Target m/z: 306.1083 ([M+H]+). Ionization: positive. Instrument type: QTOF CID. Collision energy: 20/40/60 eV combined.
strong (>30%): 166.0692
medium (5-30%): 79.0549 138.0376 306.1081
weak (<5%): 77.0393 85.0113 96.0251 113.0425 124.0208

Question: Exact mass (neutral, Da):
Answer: 305.0998
Question: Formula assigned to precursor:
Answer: C15H17FN3OS+
Question: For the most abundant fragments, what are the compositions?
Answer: 138.0376 C7H8NS+
Question: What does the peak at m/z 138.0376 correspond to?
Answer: C7H8NS+
Question: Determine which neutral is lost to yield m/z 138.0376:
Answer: C8H9FN2O
Question: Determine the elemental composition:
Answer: C15H16FN3OS
Question: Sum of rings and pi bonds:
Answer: 9
Question: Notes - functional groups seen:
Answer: amide, pyridine, thiazole, aryl fluoride
Question: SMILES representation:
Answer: c1c(F)cncc1C(=O)NCCc1nc2c(s1)CCCC2
Question: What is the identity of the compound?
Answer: 5-fluoro-N-[2-(4,5,6,7-tetrahydro-1,3-benzothiazol-2-yl)ethyl]pyridine-3-carboxamide
